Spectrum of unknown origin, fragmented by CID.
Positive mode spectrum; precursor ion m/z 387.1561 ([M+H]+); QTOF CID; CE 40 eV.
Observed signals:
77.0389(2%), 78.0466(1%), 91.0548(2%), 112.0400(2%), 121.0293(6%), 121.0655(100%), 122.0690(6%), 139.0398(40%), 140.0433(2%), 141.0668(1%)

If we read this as [M+H]+, the neutral should be 387.1561 - 1.0073 = 386.1488 Da.
112 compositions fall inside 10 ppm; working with C20H22N2O6 (+2.7 ppm; RDBE 11).
Fragment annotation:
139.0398 C7H7O3+, loss of C13H16N2O3
121.0655 C8H9O+, loss of C12H14N2O5; methoxybenzyl
121.0293 C7H5O2+, loss of C13H18N2O4
Likely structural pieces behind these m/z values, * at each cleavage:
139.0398 *Cc1cc(C(=O)O)c(C)o1
121.0655 *Cc1ccc(OC)cc1
121.0293 *Cc1cc(C(*)=O)c(C)o1
Conclusion: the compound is COc1ccc(CN2CC(C(=O)NCc3cc(C(=O)O)c(C)o3)CC2=O)cc1, formula C20H22N2O6.
Stereochemistry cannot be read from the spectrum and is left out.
